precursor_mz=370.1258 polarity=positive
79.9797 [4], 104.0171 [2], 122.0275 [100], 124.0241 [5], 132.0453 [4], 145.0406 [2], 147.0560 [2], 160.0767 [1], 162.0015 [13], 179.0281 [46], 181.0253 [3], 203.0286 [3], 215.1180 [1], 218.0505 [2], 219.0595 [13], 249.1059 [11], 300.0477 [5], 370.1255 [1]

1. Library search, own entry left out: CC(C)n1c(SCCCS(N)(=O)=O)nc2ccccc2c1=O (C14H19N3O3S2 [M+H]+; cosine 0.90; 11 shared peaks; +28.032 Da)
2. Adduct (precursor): [M+H]+
3. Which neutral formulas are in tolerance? C16H23N3O3S2 (+1.2 ppm), C13H22ClF2N5OS (-4.4 ppm), C16H20FN3O4S (+7.2 ppm), C13H24ClF4NO2S (+8.9 ppm); 99 CHNOPSFCl formulas within 10 ppm
4. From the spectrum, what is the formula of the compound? C16H23N3O3S2
5. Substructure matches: sulfonamide; thioether; benzene ring; pyrimidine
6. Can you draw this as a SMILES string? CC(C)CCn1c(SCCCS(N)(=O)=O)nc2ccccc2c1=O
7. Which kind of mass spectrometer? Bruker timsTOF Pro 2
8. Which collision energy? 40 eV
9. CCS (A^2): 185.8
